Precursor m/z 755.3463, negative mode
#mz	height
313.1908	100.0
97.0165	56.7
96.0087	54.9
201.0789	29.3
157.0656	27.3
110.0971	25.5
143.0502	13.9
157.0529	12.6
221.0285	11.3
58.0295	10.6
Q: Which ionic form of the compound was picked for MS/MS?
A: [M-H]-
Q: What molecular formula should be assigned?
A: C42H52N4O7S
Q: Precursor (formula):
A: C42H51N4O7S-
Q: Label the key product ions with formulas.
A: 221.0285 C11H9O3S-, 157.0656 C11H9O-, 143.0502 C10H7O-, 110.0971 C7H12N-, 58.0295 C2H4NO-
Q: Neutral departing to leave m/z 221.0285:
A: C31H42N4O4
Q: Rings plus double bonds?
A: 19
Q: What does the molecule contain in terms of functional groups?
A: amide, methoxy, tertiary amine, sulfonamide, benzene ring, piperidine
Q: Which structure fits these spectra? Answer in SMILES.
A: c1c(C(CC(=O)NC(Cc2ccc(CN3C(C)CCCC3C)cc2)C(=O)N(C)C(C)C)NS(=O)(=O)c2ccc3cc(OC)ccc3c2)ccc2c1OCO2
Q: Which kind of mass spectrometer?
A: Orbitrap ID-X
Q: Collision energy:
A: NCE 60%
